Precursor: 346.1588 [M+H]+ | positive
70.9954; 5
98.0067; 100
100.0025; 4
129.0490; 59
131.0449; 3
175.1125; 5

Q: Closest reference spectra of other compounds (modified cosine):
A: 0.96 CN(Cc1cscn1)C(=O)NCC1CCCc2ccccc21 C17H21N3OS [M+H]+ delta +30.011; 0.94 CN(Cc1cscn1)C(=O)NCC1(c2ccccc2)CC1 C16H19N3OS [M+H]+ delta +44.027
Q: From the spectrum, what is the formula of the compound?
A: C18H23N3O2S
Q: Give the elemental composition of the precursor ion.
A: C18H24N3O2S+
Q: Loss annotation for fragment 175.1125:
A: C6H9N3OS
Q: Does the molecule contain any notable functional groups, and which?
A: methoxy; urea; benzene ring; thiazole
Q: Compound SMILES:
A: COc1ccc2c(c1)CCCC2CNC(=O)N(C)Cc1cscn1
Q: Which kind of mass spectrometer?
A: Bruker timsTOF Pro 2
Q: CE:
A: 40 eV
Q: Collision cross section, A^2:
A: 175.2
